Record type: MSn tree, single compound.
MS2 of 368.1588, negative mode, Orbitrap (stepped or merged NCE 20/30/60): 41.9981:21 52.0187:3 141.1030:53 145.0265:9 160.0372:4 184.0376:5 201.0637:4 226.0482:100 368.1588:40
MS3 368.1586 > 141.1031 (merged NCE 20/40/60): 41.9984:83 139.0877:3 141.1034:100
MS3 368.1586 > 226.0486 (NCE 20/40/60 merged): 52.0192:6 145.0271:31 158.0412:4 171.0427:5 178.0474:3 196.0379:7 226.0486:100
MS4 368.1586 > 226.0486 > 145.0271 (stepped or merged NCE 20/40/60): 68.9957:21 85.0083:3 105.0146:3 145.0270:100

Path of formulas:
C18H21F3N3O2- -(C11H8F3NO)-> C7H13N2O-
C18H21F3N3O2- -(C7H14N2O)-> C11H7F3NO- -(C4H3NO)-> C7H4F3-
What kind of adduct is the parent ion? [M-H]-
What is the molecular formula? C18H22F3N3O2
Structure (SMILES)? O=C(CCC1CCNC1)NC1CC(=O)N(c2cccc(C(F)(F)F)c2)C1
